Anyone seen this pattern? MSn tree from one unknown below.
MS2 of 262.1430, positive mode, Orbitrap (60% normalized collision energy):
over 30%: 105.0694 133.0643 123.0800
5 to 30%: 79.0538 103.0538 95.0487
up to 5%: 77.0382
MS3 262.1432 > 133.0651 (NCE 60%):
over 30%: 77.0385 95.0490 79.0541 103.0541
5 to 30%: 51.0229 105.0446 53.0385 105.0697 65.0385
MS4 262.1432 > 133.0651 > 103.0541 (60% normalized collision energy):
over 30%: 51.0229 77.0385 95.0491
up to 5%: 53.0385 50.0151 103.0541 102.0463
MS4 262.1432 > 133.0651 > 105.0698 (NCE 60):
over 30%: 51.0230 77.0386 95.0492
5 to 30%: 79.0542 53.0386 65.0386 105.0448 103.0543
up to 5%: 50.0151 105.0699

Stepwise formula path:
C15H20NO3+ -(C6H11NO2)-> C9H9O+ -(CH2O)-> C8H7+
C15H20NO3+ -(C6H11NO2)-> C9H9O+ -(CO)-> C8H9+
By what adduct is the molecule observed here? [M+H]+
Molecular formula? C15H19NO3
Connectivity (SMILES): Cc1cc(C)cc(C(=O)N2CCCC(C(=O)O)C2)c1
Can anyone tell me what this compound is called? 1-(3,5-dimethylbenzoyl)piperidine-3-carboxylic acid
